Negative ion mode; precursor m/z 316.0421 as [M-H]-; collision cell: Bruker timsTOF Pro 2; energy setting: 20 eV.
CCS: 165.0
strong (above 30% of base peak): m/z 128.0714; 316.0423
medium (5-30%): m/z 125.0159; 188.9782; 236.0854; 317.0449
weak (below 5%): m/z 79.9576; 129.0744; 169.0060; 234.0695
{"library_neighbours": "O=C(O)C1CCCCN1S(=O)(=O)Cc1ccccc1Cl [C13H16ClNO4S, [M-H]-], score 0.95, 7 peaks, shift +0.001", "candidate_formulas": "C13H16ClNO4S (+1.6 ppm), C6H11Cl2F2N9 (+3.5 ppm), C8H10F3N3O7 (+7.2 ppm); 74 CHNOPSFCl formulas within 10 ppm", "formula": "C13H16ClNO4S", "fragments": "188.9782 C7H6ClO2S-, 128.0714 C6H10NO2-, 125.0159 C7H6Cl-", "groups": "carboxylic acid, sulfonamide, benzene ring, pyrrolidine, aryl chloride", "name": "rac-(2R,5R)-1-[(2-chlorophenyl)methanesulfonyl]-5-methylpyrrolidine-2-carboxylic acid", "smiles": "c1(Cl)ccccc1CS(=O)(=O)N1C(C)CCC1C(=O)O"}
